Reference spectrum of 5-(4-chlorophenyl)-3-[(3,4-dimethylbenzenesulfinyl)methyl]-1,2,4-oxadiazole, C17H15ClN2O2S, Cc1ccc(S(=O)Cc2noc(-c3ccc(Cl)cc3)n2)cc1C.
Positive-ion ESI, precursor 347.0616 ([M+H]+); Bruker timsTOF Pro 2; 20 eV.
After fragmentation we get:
# S, over 30%
194.0247 / 153.0376 [C8H9OS+] / 347.0616 [C17H16ClN2O2S+] / 138.9951 / 137.0426 [C8H9S+]
# M, 5 to 30%
192.0482 / 329.0516 [C17H14ClN2OS+]
# W, up to 5%
165.0379 [C9H9OS+] / 105.0709 [C8H9+] / 106.0781 [C8H10+] / 251.0758 / 240.9828 [C9H6ClN2O2S+]
CCS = 178.4
